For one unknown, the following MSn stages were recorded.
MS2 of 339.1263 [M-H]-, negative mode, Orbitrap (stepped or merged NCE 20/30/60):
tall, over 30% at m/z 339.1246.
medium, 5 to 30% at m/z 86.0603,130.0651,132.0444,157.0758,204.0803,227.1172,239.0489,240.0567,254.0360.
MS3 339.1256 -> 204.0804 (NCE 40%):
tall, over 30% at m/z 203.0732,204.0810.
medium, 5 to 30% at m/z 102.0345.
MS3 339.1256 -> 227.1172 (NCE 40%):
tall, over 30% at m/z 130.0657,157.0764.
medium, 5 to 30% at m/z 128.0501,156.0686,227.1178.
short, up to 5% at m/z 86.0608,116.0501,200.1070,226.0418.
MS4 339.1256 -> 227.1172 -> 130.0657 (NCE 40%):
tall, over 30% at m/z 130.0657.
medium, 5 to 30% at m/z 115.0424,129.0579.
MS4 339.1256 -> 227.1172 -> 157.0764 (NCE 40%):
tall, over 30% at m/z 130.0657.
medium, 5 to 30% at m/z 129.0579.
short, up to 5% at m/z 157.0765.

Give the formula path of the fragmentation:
C20H20ClN2O- -(C5H10ClNO)-> C15H10N-
C20H20ClN2O- -(C6H5Cl)-> C14H15N2O- -(C5H7NO)-> C9H8N-
C20H20ClN2O- -(C6H5Cl)-> C14H15N2O- -(C4H6O)-> C10H9N2-
{"formula": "C20H21ClN2O", "smiles": "CC(C)C(=O)NCC(c1ccccc1Cl)c1c[nH]c2ccccc12", "name": "N-[2-(2-chlorophenyl)-2-(1H-indol-3-yl)ethyl]-2-methylpropanamide"}
